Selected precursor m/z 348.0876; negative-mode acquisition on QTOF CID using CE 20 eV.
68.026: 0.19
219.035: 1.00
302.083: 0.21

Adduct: [M+HCOO]-
Neutral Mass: 303.0887
Formula: C14H14ClN5O
Fragments: 302.083 C14H13ClN5O-; 219.035 C11H8ClN2O-; 68.026 C2H2N3-
Groups: alcohol, aniline nitrogen, nitrile, benzene ring, pyrrolidine, aryl chloride
Smiles: N#Cc1cc(Cl)ccc1N1CCC(O)(Cn2ccnn2)C1
